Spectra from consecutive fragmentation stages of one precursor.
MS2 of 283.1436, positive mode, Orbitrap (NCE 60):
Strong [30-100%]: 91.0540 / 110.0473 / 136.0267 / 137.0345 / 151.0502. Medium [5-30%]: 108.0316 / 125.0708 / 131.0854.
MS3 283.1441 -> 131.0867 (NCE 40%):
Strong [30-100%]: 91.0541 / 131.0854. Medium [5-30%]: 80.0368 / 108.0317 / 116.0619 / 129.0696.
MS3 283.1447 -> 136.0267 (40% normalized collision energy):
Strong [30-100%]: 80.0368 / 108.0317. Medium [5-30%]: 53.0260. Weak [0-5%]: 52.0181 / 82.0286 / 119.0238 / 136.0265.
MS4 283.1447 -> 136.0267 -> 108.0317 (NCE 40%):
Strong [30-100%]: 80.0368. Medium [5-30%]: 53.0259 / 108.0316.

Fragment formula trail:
C17H19N2O2+ -(C11H15)-> C6H4N2O2+ -(CO)-> C5H4N2O+
Adduct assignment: [M+H]+. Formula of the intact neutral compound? C17H18N2O2. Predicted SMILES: COc1ccc(NC(=O)C(c2ccccc2)C2CC2)cn1.
